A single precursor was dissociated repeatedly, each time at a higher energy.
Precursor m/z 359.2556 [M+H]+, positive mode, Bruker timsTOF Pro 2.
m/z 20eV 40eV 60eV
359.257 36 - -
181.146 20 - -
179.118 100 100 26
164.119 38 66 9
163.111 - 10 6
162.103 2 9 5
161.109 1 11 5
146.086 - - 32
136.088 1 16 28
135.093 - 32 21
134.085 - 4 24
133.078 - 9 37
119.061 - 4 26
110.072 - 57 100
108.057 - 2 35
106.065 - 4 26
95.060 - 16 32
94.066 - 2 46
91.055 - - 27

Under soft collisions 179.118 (C10H15N2O+) leads; under hard collisions 110.072 (C5H8N3+) leads.
Fragments	181.146 C9H17N4+, 179.118 C10H15N2O+, 164.119 C9H14N3+, 163.111 C11H15O+, 161.109 C10H13N2+, 146.086 C9H10N2+, 136.088 C7H10N3+, 135.093 C8H11N2+
Formula	C19H30N6O
Name	1-(3-methyl-1H-pyrazol-5-yl)-N-{[(2R,3S)-2-(1-methyl-1H-pyrazol-5-yl)oxan-3-yl]methyl}piperidin-4-amine
Smiles	Cc1cc(N2CCC(NCC3CCCOC3c3ccnn3C)CC2)[nH]n1
